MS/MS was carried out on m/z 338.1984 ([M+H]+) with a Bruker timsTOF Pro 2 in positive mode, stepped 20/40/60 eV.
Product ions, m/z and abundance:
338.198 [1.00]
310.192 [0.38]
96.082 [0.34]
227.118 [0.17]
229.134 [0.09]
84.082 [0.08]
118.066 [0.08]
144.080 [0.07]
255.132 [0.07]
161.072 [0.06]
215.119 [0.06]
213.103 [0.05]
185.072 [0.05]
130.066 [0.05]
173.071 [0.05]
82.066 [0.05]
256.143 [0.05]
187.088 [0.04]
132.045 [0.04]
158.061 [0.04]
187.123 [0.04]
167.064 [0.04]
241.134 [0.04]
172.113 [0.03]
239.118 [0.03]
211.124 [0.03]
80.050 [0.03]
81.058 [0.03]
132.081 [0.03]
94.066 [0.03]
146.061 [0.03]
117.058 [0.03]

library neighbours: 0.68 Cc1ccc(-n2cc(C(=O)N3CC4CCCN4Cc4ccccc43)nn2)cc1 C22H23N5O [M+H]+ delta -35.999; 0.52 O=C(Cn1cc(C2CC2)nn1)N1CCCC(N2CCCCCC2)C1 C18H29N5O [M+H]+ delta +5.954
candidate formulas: C19H23N5O (+2.6 ppm), C17H33Cl2NO (-8.3 ppm), C13H28ClN5O3 (+9.1 ppm); 22 CHNOPSFCl formulas within 10 ppm
formula: C19H23N5O
precursor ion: C19H24N5O+
fragments: 215.119 C13H15N2O+, 213.103 C13H13N2O+, 185.072 C11H9N2O+, 144.080 C10H10N+, 130.066 C9H8N+, 118.066 C8H8N+, 96.082 C6H10N+, 84.082 C5H10N+
groups: amide; tertiary amine; benzene ring; pyrrolidine
smiles: O=C(c1cn(CC2CC2)nn1)N1CC2CCCN2Cc2ccccc21
